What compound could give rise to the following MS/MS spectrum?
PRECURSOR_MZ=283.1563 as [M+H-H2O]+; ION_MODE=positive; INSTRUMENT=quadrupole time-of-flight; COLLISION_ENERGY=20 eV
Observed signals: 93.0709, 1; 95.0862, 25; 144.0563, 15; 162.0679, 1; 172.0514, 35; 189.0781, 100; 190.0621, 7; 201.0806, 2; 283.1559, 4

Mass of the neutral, [M+H-H2O]+ basis: 283.1563 + 17.0033 = 300.1596 Da
10 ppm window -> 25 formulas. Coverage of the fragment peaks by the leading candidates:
C14H25N2O3P -2.3 ppm, 96%
C16H20N4O2 +3.2 ppm, 95%
C9H17FN10O +8.3 ppm, 95%
Tied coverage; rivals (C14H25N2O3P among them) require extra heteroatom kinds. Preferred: C16H20N4O2, +3.2 ppm, RDBE 9.
Interpreting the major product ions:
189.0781 C9H9N4O+, loss of C7H10
172.0514 C9H6N3O+, loss of C7H13N
144.0563 C8H6N3+, loss of C8H13NO
95.0862 C7H11+, loss of C9H8N4O
Spectrum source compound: O=C(NCC1(O)CCCCC1)c1cccc(-n2cccn2)n1, C16H20N4O2.
